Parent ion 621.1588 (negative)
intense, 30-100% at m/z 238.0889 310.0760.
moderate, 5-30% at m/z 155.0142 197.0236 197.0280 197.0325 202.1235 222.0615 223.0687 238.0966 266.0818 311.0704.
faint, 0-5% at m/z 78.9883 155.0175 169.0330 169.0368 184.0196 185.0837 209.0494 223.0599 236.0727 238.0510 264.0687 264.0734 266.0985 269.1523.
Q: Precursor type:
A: [2M-H]-
Q: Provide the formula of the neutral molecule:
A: C14H17NO5S
Q: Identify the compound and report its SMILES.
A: O=C(O)C(C)N(C(=O)c1ccc(S(C)(=O)=O)cc1)C1CC1
Q: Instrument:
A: Bruker timsTOF Pro 2
Q: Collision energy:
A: 40 eV
Q: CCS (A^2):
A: 236.0
